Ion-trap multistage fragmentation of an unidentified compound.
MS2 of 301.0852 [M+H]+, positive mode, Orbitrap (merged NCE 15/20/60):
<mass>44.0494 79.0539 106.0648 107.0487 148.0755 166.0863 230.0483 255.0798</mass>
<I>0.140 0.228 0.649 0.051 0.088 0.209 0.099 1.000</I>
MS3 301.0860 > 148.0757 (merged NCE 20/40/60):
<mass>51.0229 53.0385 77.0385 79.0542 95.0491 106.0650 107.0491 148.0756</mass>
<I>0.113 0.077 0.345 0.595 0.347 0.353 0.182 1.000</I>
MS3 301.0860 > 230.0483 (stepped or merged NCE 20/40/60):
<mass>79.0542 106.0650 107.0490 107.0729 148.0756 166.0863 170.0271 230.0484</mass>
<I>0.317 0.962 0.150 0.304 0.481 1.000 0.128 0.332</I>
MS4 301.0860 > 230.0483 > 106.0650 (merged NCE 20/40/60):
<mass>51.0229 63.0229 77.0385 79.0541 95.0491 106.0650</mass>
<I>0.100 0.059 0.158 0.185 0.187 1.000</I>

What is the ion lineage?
C12H17N2O5S+ -(C3H7NO4S)-> C9H10NO+
C12H17N2O5S+ -(C3H5NO)-> C9H12NO4S+ -(C2H4O4S)-> C7H8N+
formula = C12H16N2O5S
smiles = CC(=O)Nc1ccc(C)c(S(=O)(=O)N(C)CC(=O)O)c1
